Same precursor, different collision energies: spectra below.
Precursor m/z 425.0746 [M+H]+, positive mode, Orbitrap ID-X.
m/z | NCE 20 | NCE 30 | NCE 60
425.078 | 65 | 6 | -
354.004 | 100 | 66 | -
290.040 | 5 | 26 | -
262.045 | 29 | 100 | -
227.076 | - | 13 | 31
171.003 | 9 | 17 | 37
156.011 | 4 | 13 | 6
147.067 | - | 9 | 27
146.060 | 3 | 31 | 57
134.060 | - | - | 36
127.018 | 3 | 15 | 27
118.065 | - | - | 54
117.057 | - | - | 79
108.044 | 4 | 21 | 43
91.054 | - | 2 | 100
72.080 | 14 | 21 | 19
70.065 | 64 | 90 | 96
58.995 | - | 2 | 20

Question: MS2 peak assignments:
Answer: 290.040 C15H13ClNOS+; 262.045 C14H13ClNS+; 171.003 C8H8ClS+; 156.011 C6H6NO2S+; 146.060 C9H8NO+; 127.018 C9H3O+; 118.065 C8H8N+; 117.057 C8H7N+
Question: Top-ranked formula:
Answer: C19H21ClN2O3S2
Question: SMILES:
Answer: CC(Sc1ccc(Cl)cc1)C(=O)Nc1ccc(S(=O)(=O)N2CCCC2)cc1
Question: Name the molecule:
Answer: 2-[(4-chlorophenyl)sulfanyl]-N-[4-(1-pyrrolidinylsulfonyl)phenyl]propanamide
